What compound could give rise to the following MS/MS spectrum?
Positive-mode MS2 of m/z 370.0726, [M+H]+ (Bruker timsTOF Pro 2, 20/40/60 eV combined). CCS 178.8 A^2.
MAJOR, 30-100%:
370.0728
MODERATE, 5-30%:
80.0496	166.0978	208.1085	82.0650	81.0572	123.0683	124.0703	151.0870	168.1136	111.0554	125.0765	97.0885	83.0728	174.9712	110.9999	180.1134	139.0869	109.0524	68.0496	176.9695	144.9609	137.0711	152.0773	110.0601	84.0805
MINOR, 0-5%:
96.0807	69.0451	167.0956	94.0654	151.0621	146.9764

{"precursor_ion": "C16H18Cl2N3O3+", "fragments": "208.1085 C10H14N3O2+; 166.0978 C8H12N3O+; 82.0650 C5H8N+; 81.0572 C5H7N+; 80.0496 C5H6N+", "formula": "C16H17Cl2N3O3", "groups": "amide, benzene ring, piperidine, aryl chloride", "smiles": "Cc1noc(C2CCCN(C(=O)COc3ccc(Cl)cc3Cl)C2)n1"}
